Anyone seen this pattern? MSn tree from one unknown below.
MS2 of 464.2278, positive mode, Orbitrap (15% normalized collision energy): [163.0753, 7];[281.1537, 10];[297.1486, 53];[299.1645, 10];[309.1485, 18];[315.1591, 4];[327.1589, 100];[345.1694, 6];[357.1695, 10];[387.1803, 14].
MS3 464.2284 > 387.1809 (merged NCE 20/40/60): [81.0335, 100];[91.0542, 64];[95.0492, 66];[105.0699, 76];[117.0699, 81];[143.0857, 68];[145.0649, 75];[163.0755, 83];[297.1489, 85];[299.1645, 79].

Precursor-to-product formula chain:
C24H34NO8+ -(C2H7NO2)-> C22H27O6+
Ion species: [M+NH4]+. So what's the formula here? C24H30O8. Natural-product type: Terpenoids / Diterpenoids. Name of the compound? Gnaphalidin. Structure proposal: CC(=O)OCC12C(=O)CC(C)C3(CC(c4ccoc4)OC3OC(C)=O)C1CCCC21CO1.
